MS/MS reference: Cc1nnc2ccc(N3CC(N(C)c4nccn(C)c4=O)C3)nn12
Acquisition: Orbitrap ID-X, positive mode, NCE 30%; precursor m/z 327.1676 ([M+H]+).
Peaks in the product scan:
140.082:3 162.078:4 164.082:100 166.098:4 178.098:22 188.093:52 270.110:3 327.168:18
